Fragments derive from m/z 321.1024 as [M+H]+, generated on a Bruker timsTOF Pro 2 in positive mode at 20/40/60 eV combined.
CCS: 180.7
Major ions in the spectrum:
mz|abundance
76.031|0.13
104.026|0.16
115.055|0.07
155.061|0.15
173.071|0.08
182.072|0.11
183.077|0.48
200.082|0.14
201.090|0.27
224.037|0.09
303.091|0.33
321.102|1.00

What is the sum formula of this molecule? C14H16N4O3S. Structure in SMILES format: Cc1c[nH]nc1NC(=O)c1cccc(S(=O)(=O)NC2CC2)c1.
